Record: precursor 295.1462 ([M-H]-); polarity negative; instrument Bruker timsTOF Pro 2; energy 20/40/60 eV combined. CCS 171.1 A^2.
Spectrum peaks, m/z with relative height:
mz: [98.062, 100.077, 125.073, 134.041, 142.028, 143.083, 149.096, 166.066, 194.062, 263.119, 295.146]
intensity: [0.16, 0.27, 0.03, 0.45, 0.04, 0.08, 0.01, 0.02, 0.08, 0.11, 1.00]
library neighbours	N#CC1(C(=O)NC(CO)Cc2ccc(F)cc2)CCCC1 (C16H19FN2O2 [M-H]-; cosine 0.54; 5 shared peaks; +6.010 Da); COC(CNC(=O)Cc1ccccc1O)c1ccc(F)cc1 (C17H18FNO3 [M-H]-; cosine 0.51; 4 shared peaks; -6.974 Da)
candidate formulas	C15H21FN2O3 (-0.5 ppm), C9H22FN6O2P (+3.0 ppm), C13H26FO4P (-6.1 ppm); 23 CHNOPSFCl formulas within 10 ppm
formula	C15H21FN2O3
groups	alcohol; methoxy; urea; benzene ring; pyrrolidine; aryl fluoride
smiles	C1CCN(C(=O)NCC(OC)c2ccc(F)cc2)C1CO
